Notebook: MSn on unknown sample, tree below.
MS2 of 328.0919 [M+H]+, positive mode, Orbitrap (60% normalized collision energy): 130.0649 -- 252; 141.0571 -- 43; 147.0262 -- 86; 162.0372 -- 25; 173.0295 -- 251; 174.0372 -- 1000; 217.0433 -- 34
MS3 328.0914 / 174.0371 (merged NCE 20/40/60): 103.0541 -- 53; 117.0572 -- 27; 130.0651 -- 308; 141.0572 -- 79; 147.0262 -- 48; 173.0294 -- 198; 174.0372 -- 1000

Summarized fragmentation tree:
C17H15FN3OS+, minus C7H7FN2O gives C10H8NS+
- Which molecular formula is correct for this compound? C17H14FN3OS
- SMILES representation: O=C(NCc1cccnc1-c1cccs1)Nc1ccccc1F
